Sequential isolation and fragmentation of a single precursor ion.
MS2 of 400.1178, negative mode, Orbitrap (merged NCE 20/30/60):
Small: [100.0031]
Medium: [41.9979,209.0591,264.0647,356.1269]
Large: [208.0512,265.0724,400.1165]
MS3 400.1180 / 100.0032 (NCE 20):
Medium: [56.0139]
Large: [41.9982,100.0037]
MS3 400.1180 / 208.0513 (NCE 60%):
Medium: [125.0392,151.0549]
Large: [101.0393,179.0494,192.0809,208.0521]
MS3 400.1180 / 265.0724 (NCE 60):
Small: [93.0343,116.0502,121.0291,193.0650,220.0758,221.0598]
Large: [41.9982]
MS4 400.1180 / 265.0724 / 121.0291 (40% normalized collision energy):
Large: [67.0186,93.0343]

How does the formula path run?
C24H18NO5-, minus C21H16O2 gives C3H2NO3-
C24H18NO5-, minus C8H7O2 gives C16H11NO3-
Identify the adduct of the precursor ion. [M-H]-. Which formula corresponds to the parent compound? C24H19NO5. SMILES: O=C(O)CNC(=O)c1c(-c2ccccc2)oc2ccc(OCc3ccccc3)cc12.
